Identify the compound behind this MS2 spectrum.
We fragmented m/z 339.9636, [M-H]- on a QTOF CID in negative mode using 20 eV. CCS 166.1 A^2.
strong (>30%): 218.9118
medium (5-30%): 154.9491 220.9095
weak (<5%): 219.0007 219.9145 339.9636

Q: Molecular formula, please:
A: C13H12BrNO3S
Q: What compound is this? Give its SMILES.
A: Cc1ccc(NS(=O)(=O)c2ccc(Br)cc2)c(O)c1
